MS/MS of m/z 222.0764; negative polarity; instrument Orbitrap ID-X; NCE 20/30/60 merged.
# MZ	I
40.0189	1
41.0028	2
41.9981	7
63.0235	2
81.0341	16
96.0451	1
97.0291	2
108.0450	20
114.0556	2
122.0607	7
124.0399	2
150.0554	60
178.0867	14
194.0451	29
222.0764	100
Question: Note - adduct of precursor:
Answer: [M-H]-
Question: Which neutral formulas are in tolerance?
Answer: C6H14ClN5O2 (+0.3 ppm), C9H15F2NOS (-2.5 ppm), C12H14FNS (+2.6 ppm), C11H13NO4 (-3.5 ppm)
Question: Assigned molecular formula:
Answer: C11H13NO4
Question: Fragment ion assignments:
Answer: 194.0451 C9H8NO4-, 178.0867 C10H12NO2-, 150.0554 C8H8NO2-, 122.0607 C7H8NO-, 108.0450 C6H6NO-, 81.0341 C5H5O-, 41.9981 CNO-
Question: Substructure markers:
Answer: 41.9981 = cyanate
Question: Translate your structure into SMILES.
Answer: Cc1occc1C(=O)NC1(C(=O)O)CCC1
